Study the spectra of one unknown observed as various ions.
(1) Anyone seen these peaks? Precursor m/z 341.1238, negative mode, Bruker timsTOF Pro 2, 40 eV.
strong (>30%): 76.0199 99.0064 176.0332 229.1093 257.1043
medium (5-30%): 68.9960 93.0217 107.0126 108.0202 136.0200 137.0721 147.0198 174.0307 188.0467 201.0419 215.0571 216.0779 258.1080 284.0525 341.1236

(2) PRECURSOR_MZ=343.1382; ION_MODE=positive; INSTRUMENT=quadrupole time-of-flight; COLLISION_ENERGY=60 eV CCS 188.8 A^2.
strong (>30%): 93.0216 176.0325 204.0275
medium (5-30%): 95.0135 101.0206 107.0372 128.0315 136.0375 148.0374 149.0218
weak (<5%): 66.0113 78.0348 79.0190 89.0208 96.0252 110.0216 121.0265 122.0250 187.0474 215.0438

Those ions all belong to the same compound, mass 342.1311 from 341.1238 as [M-H]-, 342.1309 from 343.1382 as [M+H]+.
- Which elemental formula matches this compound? C15H17F3N4O2
- Peak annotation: from the [M+H]+ precursor, 204.0275 C8H5F3NO2+, 176.0325 C7H5F3NO+, 148.0374 C6H5F3N+, 101.0206 C2H4F3O+
- Enter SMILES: FC(F)(F)COc1ccc(C(=O)Nc2cnn(CC(C)C)c2)cn1
- So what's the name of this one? N-[1-(2-methylpropyl)-1H-pyrazol-4-yl]-6-(2,2,2-trifluoroethoxy)pyridine-3-carboxamide
